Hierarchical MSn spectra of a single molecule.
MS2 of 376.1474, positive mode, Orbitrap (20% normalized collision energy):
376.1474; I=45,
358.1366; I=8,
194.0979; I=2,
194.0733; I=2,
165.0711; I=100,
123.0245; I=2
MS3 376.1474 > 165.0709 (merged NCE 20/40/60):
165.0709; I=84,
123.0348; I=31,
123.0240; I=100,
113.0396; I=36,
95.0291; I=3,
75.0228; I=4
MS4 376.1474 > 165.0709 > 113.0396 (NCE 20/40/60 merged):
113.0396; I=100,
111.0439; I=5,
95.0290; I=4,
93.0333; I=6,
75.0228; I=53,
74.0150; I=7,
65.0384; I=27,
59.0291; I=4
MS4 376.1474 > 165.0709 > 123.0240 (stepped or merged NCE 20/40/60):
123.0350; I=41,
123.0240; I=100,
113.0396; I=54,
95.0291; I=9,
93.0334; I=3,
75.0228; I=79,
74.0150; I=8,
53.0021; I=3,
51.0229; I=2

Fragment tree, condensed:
C21H24ClFNO2+ -(C11H14ClNO)-> C10H10FO+ -(C4H4)-> C6H6FO+
C21H24ClFNO2+ -(C11H14ClNO)-> C10H10FO+ -(C3H6)-> C7H4FO+
1. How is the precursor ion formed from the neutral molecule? [M+H]+
2. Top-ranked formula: C21H23ClFNO2
3. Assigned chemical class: Carbonyl compounds
4. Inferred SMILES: O=C(CCCN1CCC(O)(c2ccc(Cl)cc2)CC1)c1ccc(F)cc1
5. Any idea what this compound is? haloperidol
